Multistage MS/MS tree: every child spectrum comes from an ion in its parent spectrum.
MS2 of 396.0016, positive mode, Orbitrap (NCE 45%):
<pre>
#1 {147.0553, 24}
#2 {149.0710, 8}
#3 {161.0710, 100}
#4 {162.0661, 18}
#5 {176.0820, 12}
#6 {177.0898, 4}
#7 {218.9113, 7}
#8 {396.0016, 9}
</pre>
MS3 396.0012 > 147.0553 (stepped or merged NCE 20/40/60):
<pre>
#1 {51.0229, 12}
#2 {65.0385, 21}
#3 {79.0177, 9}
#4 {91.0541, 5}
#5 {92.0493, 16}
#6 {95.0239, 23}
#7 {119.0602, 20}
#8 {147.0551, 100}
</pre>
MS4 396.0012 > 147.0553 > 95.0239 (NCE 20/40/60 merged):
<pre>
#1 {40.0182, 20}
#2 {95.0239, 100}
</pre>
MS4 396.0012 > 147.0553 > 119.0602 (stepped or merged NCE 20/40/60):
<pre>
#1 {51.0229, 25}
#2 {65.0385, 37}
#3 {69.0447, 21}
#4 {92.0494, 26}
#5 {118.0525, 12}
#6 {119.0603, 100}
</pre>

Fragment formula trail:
C15H15BrN3O3S+ -(C7H8BrNO2S)-> C8H7N2O+ -(C4H4)-> C4H3N2O+
C15H15BrN3O3S+ -(C7H8BrNO2S)-> C8H7N2O+ -(CO)-> C7H7N2+
Fragmented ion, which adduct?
[M+H]+
Neutral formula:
C15H14BrN3O3S
Propose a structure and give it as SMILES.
Cn1nccc1-c1ccc(CNS(=O)(=O)c2ccccc2Br)o1
